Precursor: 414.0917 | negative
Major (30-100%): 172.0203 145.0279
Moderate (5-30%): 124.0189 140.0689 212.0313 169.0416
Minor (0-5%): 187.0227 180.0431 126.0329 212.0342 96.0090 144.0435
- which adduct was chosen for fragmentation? [M+HCOO]-
- What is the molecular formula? C16H14F3N3O4
- For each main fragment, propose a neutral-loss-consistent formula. 172.0203 C10H3FNO-; 145.0279 C7H4F3-; 124.0189 C9H2N-
- functional_groups: amide; lactam; alcohol; benzene ring; piperazine; trifluoromethyl
- Suggested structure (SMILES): O=C1CN(C(=O)c2cc(-c3ccccc3C(F)(F)F)on2)CC(CO)N1
- Instrument: Bruker timsTOF Pro 2
- Collision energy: 60 eV
- Collision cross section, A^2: 186.5
